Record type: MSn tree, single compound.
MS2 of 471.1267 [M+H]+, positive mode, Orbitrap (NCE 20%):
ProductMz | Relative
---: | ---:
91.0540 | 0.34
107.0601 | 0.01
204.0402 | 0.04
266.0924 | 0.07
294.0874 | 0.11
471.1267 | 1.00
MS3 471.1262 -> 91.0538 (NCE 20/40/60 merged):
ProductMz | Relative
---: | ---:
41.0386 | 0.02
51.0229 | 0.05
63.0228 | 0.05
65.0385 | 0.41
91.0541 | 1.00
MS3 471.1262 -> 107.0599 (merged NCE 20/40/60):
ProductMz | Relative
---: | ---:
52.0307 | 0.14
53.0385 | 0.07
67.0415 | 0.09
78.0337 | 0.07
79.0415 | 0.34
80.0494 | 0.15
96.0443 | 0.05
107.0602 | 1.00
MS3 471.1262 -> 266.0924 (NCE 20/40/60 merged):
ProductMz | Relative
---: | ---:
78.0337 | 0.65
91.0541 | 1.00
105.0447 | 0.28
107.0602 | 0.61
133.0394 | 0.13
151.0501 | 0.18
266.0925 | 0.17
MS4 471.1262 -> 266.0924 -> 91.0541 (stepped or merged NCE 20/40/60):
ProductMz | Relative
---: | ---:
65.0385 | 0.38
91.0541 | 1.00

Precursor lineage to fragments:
C23H18F3N4O4+ -(C16H11F3N4O4)-> C7H7+
C23H18F3N4O4+ -(C8H6F3NO2)-> C15H12N3O2+ -(C8H5N3O2)-> C7H7+
Question: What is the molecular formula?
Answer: C23H17F3N4O4
Question: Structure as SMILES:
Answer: c1ccnc2c(=O)n(Cc3ccccc3)c(=O)n(CC(=O)Nc3ccc(OC(F)(F)F)cc3)c12
